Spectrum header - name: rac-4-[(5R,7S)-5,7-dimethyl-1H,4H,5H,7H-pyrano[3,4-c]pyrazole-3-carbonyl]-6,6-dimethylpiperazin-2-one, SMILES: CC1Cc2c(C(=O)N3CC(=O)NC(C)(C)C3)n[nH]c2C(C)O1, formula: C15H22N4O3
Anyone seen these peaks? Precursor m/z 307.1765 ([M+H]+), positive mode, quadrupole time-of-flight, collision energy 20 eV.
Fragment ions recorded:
BEGIN PEAKS
98.0602 [0.033] = C5H8NO+
126.0556 [0.083] = C6H8NO2+
129.1024 [0.034] = C6H13N2O+
130.0869 [0.029]
135.0548 [0.022] = C7H7N2O+
161.0714 [0.095] = C9H9N2O+
168.0589 [0.032]
179.0821 [1.000] = C9H11N2O2+
250.1548 [0.129] = C13H20N3O2+
262.1559 [0.103] = C14H20N3O2+
279.0914 [0.033]
279.1776 [0.046]
289.1663 [0.148] = C15H21N4O2+
290.1506 [0.155] = C15H20N3O3+
307.1768 [0.891] = C15H23N4O3+
END PEAKS
CCS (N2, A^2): 173.7
